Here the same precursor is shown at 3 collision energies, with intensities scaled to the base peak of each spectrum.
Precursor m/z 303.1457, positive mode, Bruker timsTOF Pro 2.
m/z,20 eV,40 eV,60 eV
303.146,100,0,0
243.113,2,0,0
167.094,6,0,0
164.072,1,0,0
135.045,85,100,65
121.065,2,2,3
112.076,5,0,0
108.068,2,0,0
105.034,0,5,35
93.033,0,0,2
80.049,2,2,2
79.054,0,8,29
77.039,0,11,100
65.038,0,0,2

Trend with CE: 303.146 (C15H19N4O3+) dominant early, 77.039 (C6H5+) dominant late.
Question: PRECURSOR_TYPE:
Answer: [M+H]+
Question: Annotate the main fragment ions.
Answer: 135.045 C8H7O2+, 105.034 C7H5O+, 79.054 C6H7+, 77.039 C6H5+
Question: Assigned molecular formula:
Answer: C15H18N4O3
Question: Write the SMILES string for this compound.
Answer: COC1CN(Cc2cccc3c2OCO3)CC1c1c[nH]nn1
Question: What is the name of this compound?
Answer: 4-[(3S,4S)-1-[(1,3-dioxaindan-4-yl)methyl]-4-methoxypyrrolidin-3-yl]-1H-1,2,3-triazole
